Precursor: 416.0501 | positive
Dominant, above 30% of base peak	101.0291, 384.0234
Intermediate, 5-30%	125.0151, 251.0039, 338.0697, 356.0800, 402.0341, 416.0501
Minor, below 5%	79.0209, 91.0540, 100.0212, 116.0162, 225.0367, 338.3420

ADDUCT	[M+H]+
CANDIDATE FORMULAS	C16H18ClN3O4S2 (+0.2 ppm), C13H13N5O9S (-1.4 ppm), C14H9ClF3N7O3 (+5.0 ppm); 125 CHNOPSFCl formulas within 5 ppm
FORMULA	C16H18ClN3O4S2
FRAGMENTS	402.0341 C15H17ClN3O4S2+, 384.0234 C15H15ClN3O3S2+, 125.0151 C7H6Cl+, 101.0291 C4H7NS+
NEUTRAL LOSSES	CH4O (methanol) to 384.0234
DIAGNOSTIC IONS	125.0151 = chlorobenzyl
GROUPS	ester; methoxy; sulfonamide; thioether; benzene ring; pyrazole; aryl chloride
SMILES	COC(=O)c1cn(Cc2ccc(Cl)cc2)nc1S(=O)(=O)N1CCSCC1
INSTRUMENT	Orbitrap ID-X
COLLISION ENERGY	NCE 15
